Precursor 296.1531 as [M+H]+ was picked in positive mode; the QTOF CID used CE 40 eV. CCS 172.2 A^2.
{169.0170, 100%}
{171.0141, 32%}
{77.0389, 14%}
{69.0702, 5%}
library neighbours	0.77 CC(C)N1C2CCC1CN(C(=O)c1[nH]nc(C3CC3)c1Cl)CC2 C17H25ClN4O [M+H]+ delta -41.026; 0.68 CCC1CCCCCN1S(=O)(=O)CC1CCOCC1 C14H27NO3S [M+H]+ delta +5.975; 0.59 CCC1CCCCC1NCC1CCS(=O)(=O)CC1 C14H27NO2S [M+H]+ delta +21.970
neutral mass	295.1451
formula	C15H22ClN3O
fragments	169.0170 C7H6ClN2O+, 69.0702 C5H9+
smiles	C1(c2n[nH]c(C(=O)NC3CCCCCCC3)c2Cl)CC1
